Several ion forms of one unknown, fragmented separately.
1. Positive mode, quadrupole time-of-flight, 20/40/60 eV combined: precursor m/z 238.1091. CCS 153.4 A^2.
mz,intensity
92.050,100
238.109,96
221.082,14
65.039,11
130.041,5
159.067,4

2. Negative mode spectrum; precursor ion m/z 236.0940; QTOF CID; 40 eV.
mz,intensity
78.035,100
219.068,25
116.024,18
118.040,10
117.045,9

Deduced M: 237.1018 from 238.1091 as [M+H]+; 237.1013 from 236.0940 as [M-H]-.
Question: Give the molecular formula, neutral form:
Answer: C13H11N5
Question: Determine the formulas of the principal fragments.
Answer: from the [M+H]+ precursor, 221.082 C13H9N4+, 159.067 C8H7N4+, 130.041 C7H4N3+, 92.050 C6H6N+
Question: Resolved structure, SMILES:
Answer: c1cncc(CNc2ccc3nccnc3n2)c1
